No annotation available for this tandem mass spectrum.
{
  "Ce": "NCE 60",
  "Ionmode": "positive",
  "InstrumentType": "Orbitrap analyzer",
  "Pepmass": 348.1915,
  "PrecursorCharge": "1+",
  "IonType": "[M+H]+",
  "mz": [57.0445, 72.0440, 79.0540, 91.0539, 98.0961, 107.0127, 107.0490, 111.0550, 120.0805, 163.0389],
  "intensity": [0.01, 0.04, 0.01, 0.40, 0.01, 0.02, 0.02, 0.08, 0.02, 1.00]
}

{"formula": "C18H25N3O4", "smiles": "CN(C)C(=O)N1CCC(CNC(=O)c2cccc3c2OCCO3)CC1"}
